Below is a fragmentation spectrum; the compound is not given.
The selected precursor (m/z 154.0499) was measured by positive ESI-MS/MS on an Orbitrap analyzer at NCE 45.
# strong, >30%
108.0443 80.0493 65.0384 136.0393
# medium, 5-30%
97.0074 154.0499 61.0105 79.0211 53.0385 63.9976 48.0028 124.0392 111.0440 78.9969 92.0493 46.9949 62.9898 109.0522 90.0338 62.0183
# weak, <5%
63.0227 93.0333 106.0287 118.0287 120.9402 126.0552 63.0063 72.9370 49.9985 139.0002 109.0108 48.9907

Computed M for [M+H]+: 154.0499 - 1.0073 = 153.0426
Exam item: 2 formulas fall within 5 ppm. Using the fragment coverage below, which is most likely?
C7H7NO3 +0.2 ppm, 72%
C5H9F2NS +1.6 ppm, 11%
Assigning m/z 108.0443 as C6H6NO+ works for C7H7NO3; the same peak has no subformula in C5H9F2NS.
Most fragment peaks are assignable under C7H7NO3, so it is kept (+0.2 ppm, RDBE 5).
Proposed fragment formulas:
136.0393 C7H6NO2+, loss of water (H2O)
124.0392 C6H6NO2+, loss of formaldehyde (CH2O)
111.0440 C6H7O2+, loss of CHNO
108.0443 C6H6NO+, loss of formic acid (or H2O + CO) (CH2O2)
92.0493 C6H6N+, loss of CH2O3
80.0493 C5H6N+, loss of C2H2O3
65.0384 C5H5+, loss of C2H3NO3
Explained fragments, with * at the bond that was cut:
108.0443 *c1ccc(O)c(N)c1
92.0493 *c1ccc(*)c(N)c1
What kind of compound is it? Benzene and substituted derivatives / Benzoic acids and derivatives
What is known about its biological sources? Streptomyces griseus
Assigned: 3-Amino-4-hydroxybenzoic acid / C7H7NO3 / Nc1cc(C(=O)O)ccc1O
